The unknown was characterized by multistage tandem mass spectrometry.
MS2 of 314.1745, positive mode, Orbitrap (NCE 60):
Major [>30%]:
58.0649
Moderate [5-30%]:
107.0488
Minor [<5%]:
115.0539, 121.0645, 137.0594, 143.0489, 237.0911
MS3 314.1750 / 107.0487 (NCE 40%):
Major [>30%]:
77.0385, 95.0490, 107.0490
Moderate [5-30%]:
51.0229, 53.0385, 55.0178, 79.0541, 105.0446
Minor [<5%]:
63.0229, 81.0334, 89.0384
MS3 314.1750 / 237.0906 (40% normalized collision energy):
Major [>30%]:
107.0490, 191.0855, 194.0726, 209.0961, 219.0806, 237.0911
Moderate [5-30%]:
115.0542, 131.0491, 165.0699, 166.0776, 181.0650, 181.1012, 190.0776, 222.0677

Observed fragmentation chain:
C19H24NO3+, minus C12H17NO2 gives C7H7O+
C19H24NO3+, minus C3H11NO gives C16H13O2+
Q: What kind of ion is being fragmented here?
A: [M]+
Q: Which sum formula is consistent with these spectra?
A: C19H24NO3+
Q: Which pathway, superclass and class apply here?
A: Alkaloids; Tyrosine alkaloids
Q: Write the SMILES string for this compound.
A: COc1cc2c(cc1O)C(Cc1ccc(O)cc1)[N+](C)(C)CC2
Q: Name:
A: Magnocurarine
Q: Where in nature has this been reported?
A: Lindera megaphylla, Lindera angustifolia
